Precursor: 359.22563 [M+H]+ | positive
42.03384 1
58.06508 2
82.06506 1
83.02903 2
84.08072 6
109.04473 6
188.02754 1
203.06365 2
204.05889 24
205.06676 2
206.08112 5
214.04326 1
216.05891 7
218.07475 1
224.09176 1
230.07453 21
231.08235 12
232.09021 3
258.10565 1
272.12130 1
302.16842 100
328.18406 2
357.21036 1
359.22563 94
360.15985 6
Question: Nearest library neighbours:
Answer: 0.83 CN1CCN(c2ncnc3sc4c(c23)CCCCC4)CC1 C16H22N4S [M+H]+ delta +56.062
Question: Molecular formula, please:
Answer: C20H30N4S
Question: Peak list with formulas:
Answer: 302.16842 C17H24N3S+, 232.09021 C12H14N3S+, 231.08235 C12H13N3S+, 230.07453 C12H12N3S+, 216.05891 C11H10N3S+, 204.05889 C10H10N3S+, 84.08072 C5H10N+
Question: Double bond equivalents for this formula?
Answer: 8
Question: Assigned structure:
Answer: CCC(C)(C)C1CCc2sc3ncnc(N4CCN(C)CC4)c3c2C1
Question: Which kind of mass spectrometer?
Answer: Orbitrap ID-X, MSn scans merged into one pseudo-MS2
Question: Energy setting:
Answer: stepped or merged NCE 20/40/45/60
